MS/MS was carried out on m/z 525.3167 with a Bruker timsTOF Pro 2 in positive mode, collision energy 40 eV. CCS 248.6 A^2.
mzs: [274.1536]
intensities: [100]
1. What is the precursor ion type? [2M+Na]+
2. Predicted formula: C13H21N3O2
3. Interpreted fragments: 274.1536 C13H21N3NaO2+
